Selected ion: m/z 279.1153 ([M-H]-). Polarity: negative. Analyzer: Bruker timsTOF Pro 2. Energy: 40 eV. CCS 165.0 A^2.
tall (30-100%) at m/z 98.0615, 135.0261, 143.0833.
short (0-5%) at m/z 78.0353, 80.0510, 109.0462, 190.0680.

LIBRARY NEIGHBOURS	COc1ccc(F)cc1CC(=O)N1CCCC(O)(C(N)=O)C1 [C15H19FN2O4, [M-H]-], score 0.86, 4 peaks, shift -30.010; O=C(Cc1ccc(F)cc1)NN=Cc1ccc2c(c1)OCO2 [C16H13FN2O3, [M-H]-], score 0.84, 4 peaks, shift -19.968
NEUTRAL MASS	280.1223
CANDIDATE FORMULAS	C14H17FN2O3 (+0.9 ppm), C10H16N8S (+2.5 ppm), C8H18FN6O2P (+4.6 ppm), C13H22ClFO3 (-5.6 ppm), C14H17F5 (-8.8 ppm); 25 CHNOPSFCl formulas within 10 ppm
FORMULA	C14H17FN2O3
SMILES	NC(=O)C1(O)CCCN(C(=O)Cc2cccc(F)c2)C1
